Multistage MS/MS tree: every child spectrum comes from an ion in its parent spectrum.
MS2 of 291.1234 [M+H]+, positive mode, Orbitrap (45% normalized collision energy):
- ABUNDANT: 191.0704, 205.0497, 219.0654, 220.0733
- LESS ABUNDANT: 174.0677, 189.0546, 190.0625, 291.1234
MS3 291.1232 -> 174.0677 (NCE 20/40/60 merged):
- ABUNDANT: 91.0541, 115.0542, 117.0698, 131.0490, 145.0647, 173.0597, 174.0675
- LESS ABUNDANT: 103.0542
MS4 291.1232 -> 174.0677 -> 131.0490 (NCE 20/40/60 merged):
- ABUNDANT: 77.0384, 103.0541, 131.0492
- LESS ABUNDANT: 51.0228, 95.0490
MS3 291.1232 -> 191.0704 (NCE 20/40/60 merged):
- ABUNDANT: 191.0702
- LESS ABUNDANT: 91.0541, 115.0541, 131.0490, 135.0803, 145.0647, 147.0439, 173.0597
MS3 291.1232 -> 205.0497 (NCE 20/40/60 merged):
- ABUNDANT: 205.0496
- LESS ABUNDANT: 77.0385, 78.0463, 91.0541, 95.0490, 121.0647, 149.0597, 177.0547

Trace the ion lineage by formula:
C16H19O5+ -(C5H9O3)-> C11H10O2+ -(C2H3O)-> C9H7O+
C16H19O5+ -(C5H8O2)-> C11H11O3+
C16H19O5+ -(C5H10O)-> C11H9O4+
Candidate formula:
C16H18O5
Putative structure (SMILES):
C=C(C)C(O)Cc1c(OC)cc2oc(=O)ccc2c1OC
What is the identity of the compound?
(-)-Toddanol
Organism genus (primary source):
Toddalia
